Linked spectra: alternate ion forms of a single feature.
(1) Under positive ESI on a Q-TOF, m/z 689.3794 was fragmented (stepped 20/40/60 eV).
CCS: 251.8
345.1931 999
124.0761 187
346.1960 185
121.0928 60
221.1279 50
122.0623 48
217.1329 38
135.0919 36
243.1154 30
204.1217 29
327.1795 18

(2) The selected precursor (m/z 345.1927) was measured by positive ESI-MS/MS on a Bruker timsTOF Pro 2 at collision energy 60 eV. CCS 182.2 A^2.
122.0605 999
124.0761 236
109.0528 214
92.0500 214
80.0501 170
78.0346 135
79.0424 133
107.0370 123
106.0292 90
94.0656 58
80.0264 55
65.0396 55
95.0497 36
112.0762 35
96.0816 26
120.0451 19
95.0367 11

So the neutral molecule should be 344.1861 from 689.3794 as [2M+H]+, 344.1854 from 345.1927 as [M+H]+.
Predicted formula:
C18H24N4O3
Main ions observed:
from the [M+H]+ precursor, 124.0761 C7H10NO+; 122.0605 C7H8NO+; 92.0500 C6H6N+; 80.0501 C5H6N+; 78.0346 C5H4N+
2D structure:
COc1cncc(CN2CCCC(O)(Cc3nc(C4CC4)no3)C2)c1
